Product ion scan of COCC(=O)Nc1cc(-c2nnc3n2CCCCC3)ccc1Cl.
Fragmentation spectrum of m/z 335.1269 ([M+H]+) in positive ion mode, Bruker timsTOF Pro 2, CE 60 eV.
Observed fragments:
idx & m/e & relative abundance & ion \\
1 & 275.1067 & 34 & C14H16ClN4+ \\
2 & 233.0596 & 65 &  \\
3 & 220.0519 & 100 &  \\
4 & 219.0433 & 16 & C10H8ClN4+ \\
5 & 189.0668 & 21 &  \\
6 & 185.0834 & 19 &  \\
7 & 165.0219 & 71 &  \\
8 & 152.0138 & 17 &  \\
CCS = 179.1
